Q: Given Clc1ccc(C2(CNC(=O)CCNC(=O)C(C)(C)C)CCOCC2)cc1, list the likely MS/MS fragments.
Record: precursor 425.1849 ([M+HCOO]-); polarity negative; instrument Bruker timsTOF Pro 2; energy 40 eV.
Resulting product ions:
strong (>30%): 195.0581 379.1787
medium (5-30%): 159.0816 165.0475 266.0956 278.0958
weak (<5%): 100.0766
